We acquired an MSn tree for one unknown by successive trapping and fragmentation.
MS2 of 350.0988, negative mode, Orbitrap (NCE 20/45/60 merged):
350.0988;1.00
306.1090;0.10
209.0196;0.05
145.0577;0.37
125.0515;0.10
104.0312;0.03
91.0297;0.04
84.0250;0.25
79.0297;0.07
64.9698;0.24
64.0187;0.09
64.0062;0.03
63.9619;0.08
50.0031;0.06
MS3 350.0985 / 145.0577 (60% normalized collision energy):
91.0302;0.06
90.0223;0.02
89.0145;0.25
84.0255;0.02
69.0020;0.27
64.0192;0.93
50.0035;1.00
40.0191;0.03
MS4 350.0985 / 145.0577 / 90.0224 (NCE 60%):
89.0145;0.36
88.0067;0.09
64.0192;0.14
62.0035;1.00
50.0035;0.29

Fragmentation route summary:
C13H18F2N3O4S-, minus C7H11NO4S gives C6H7F2N2-
1. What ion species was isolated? [M-H]-
2. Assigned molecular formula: C13H19F2N3O4S
3. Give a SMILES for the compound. Cc1nn(C)c(S(=O)(=O)N2CCCC(CC(=O)O)C2)c1C(F)F
